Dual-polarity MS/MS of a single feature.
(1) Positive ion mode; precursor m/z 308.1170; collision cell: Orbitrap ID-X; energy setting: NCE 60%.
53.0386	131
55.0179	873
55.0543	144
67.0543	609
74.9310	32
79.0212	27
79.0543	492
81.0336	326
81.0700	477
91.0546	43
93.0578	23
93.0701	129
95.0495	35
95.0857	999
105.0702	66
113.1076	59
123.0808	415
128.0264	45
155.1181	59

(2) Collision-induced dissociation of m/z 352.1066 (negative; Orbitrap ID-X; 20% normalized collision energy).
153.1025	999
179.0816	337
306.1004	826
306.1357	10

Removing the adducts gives 307.1097 from 308.1170 as [M+H]+, 307.1084 from 352.1066 as [M+HCOO]-.
formula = C15H18ClN3O2
fragments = from the [M+HCOO]- precursor, 306.1004 C15H17ClN3O2-
class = Benzenoids > Benzene and substituted derivatives > N-phenylureas
smiles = O=C(NNC(=O)C1C2CCCCC21)Nc1ccc(Cl)cc1
